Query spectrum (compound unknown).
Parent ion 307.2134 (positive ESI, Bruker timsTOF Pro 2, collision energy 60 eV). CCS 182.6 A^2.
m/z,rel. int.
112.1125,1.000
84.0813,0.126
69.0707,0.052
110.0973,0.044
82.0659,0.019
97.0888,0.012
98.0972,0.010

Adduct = [M+H]+
Neutral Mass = 306.2056
Fragments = 112.1125 C7H14N+; 84.0813 C5H10N+; 69.0707 C5H9+
Diagnostic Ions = 84.0813 = tetrahydropyridinium (piperidine type)
Formula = C16H26N4O2
Rdbe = 6
Groups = amide, alcohol, tertiary amine, piperidine, pyrazole
Smiles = O=C(c1cnn(CCN2CCCCC2)c1)N1CCCC(O)C1
